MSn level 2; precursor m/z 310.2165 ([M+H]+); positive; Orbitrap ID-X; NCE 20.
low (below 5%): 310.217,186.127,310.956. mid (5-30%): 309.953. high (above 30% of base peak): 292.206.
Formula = C21H27NO
